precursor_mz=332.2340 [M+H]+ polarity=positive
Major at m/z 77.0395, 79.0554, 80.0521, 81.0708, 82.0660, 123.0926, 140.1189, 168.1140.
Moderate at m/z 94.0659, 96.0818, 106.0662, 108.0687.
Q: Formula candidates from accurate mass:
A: C19H29N3O2 (+2.3 ppm), C18H34ClNO2 (-3.3 ppm), C16H30F5N (-9.4 ppm); 14 CHNOPSFCl formulas within 10 ppm
Q: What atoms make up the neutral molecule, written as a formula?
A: C19H29N3O2
Q: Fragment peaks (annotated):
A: 82.0660 C5H8N+; 81.0708 C6H9+; 79.0554 C6H7+
Q: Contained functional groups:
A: amide; piperidine
Q: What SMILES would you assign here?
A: O=C(CC(C1CCC1)C1CCC1)N1CCC(Cc2ncon2)CC1
Q: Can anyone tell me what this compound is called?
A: 3,3-dicyclobutyl-1-{4-[(1,2,4-oxadiazol-3-yl)methyl]piperidin-1-yl}propan-1-one
Q: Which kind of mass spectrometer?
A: Bruker timsTOF Pro 2
Q: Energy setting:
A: 60 eV
Q: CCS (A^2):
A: 183.8
